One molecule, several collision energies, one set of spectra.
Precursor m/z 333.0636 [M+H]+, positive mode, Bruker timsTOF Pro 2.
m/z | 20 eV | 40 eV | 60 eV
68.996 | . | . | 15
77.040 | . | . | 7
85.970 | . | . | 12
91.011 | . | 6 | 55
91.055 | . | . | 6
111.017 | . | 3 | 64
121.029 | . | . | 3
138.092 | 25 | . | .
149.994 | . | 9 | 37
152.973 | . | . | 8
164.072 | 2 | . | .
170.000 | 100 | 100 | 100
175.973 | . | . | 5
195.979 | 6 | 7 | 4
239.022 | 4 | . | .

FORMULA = C12H11F3N4O2S
SMILES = O=C(NCCOc1ccccc1)Nc1nnc(C(F)(F)F)s1
